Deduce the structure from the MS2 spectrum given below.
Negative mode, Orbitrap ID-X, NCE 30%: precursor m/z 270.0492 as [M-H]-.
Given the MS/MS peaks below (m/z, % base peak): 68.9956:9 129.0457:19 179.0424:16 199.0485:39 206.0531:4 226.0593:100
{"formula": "C11H8F3N3O2", "smiles": "OC(=O)CNc1nc(C(F)(F)F)nc2ccccc12"}
